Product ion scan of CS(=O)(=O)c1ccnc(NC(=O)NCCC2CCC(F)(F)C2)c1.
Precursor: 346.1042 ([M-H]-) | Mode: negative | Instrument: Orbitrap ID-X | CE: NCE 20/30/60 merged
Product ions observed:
dominant (> 30 %): 171.023
intermediate (5–30 %): 346.104 156.000 107.062 92.038 78.986
minor (≤ 5 %): 108.033 63.962
